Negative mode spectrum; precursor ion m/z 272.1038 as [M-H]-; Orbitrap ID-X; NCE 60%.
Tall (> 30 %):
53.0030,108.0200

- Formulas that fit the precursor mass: C14H15N3O3 (-1.0 ppm), C9H15F4N3O2 (+3.8 ppm), C8H21Cl2N5O (-4.5 ppm); 11 CHNOPSFCl formulas within 5 ppm
- Give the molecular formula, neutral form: C14H15N3O3
- What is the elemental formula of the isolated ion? C14H14N3O3-
- DBE: 9
- Translate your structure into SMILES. COC(=O)c1[nH]ncc1NC(=O)C(C)c1ccccc1
